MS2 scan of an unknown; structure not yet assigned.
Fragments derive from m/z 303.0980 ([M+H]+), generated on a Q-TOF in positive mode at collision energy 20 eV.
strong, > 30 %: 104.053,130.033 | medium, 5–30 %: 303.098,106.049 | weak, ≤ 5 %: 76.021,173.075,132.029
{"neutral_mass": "302.0901", "precursor_ion": "C13H17F2N2O2S+", "fragments": "173.075 C7H13N2OS+, 130.033 C5H8NOS+, 104.053 C4H10NS+, 76.021 C2H6NS+", "formula": "C13H16F2N2O2S", "rdbe": "6", "groups": "urea; thioether; benzene ring; aryl fluoride", "smiles": "O=C(NCCOc1ccc(F)c(F)c1)N1CCSCC1"}
